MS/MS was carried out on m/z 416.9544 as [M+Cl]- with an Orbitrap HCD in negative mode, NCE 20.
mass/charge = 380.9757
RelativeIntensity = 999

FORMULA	C11H15IN2O3S
FRAGMENTS	380.9757 C11H14IN2O3S-
NEUTRAL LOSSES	ClH (hydrogen chloride) to 380.9757
GROUPS	sulfonamide, benzene ring, morpholine
SMILES	O=S(=O)(NCc1cccc(I)c1)N1CCOCC1
